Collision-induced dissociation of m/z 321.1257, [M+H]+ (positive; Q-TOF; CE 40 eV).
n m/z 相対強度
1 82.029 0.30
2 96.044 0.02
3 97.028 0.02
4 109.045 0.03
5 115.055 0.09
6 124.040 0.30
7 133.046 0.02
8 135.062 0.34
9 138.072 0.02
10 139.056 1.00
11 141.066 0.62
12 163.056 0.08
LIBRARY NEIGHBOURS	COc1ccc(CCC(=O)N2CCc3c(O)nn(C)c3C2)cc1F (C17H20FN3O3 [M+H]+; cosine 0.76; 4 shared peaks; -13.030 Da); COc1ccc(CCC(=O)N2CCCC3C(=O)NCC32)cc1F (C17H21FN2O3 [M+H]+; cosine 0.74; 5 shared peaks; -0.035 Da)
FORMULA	C16H17FN2O4
FRAGMENTS	163.056 C10H8FO+; 139.056 C8H8FO+; 135.062 C9H8F+; 82.029 C4H4NO+
DIAGNOSTIC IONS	109.045 = fluorobenzyl
SMILES	Cc1noc(C)c1C(=O)NC(C)(CC(=O)O)c1cccc(F)c1
